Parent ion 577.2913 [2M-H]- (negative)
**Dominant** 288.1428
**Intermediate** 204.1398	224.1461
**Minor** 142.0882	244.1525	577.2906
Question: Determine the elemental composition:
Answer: C14H21F2NO3
Question: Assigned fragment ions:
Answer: 224.1461 C13H19FNO-, 204.1398 C13H18NO-, 142.0882 C7H12NO2-
Question: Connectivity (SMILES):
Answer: O=C(O)CC1CCN(C(=O)C2CCC(F)(F)CC2)CC1
Question: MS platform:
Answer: Bruker timsTOF Pro 2
Question: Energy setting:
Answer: stepped 20/40/60 eV
Question: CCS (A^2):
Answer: 238.9
